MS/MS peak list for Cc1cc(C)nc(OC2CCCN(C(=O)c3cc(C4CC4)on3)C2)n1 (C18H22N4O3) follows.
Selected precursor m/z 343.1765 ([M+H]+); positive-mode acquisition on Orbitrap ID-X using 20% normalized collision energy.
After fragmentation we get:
MZ | height
----- | -----
84.0806 | 2
110.0599 | 7
125.0708 | 9
165.0659 | 3
191.1179 | 13
219.1131 | 100
343.1771 | 2
